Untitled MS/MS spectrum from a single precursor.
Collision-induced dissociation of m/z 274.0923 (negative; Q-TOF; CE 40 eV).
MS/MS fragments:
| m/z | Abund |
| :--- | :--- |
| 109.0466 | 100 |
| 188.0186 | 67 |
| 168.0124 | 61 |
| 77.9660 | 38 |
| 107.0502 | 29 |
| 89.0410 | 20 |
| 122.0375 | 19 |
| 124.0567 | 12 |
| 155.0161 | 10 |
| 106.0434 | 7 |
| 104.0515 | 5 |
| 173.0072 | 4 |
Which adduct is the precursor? [M-H]-
Molecular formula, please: C12H18FNO3S
Proposed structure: CCCC(O)CNS(=O)(=O)c1ccc(C)cc1F
Compound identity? 2-fluoro-N-(2-hydroxypentyl)-4-methylbenzene-1-sulfonamide
